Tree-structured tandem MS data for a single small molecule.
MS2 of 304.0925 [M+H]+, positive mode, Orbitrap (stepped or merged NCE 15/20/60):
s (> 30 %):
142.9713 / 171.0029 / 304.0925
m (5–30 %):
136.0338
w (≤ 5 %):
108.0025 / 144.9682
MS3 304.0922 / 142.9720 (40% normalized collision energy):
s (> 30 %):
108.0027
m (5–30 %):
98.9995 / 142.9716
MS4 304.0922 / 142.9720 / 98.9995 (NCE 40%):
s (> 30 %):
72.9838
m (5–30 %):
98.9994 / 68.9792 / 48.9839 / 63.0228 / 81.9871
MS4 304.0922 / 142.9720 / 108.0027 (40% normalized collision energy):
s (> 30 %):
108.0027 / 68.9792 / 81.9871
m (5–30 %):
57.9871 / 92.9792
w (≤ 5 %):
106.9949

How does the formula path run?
C17H19ClNS+, minus C11H15N gives C6H4ClS+, minus CS gives C5H4Cl+
C17H19ClNS+, minus C11H15N gives C6H4ClS+, minus Cl gives C6H4S+
- Suggest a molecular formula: C17H18ClNS
- SMILES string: Clc1ccc(SCCN2CCc3ccccc3C2)cc1
- Compound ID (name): 4-chlorophenyl 2-(3,4-dihydro-2(1H)-isoquinolinyl)ethyl sulfide
